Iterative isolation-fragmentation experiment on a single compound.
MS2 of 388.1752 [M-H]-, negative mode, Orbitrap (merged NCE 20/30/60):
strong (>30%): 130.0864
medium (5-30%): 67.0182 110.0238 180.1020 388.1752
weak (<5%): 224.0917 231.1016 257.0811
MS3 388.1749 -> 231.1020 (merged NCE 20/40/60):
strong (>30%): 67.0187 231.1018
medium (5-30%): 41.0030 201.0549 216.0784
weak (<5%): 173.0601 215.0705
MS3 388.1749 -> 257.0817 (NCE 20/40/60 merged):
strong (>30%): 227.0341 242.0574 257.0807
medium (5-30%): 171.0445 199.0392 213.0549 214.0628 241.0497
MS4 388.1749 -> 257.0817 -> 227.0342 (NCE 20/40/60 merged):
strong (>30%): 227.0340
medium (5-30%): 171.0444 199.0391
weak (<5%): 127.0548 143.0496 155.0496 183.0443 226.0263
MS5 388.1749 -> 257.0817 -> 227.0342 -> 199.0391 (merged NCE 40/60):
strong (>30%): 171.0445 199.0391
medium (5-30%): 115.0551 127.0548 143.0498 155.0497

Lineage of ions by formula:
C21H26NO6- -(C7H11NO3)-> C14H15O3-
C21H26NO6- -(C6H13NO2)-> C15H13O4- -(C2H6)-> C13H7O4- -(CO)-> C12H7O3-
formula: C21H27NO6
class: Organic acids and derivatives > Carboxylic acids and derivatives > Amino acids, peptides, and analogues
smiles: COc1ccc2c(C)c(CCC(=O)NC(CC(C)C)C(=O)O)c(=O)oc2c1C
name: EiM07-28543
